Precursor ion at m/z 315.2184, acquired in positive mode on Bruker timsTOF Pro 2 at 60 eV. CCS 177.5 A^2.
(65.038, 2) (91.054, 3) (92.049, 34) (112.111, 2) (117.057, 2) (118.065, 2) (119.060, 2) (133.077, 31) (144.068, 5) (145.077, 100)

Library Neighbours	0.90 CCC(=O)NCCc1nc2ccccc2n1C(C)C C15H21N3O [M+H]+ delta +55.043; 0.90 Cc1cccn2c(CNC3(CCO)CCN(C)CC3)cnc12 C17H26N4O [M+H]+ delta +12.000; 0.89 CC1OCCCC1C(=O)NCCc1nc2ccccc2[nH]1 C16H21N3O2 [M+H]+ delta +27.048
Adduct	[M+H]+
Candidate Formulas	C18H26N4O (+1.5 ppm), C13H26F4N4 (+5.6 ppm), C12H28F2N4O3 (-5.8 ppm), C15H30N4OS (-9.3 ppm); 13 CHNOPSFCl formulas within 10 ppm
Formula	C18H26N4O
Smiles	CCC1CN(C(C)=O)CCC1NCc1cnc2cc(C)ccn12
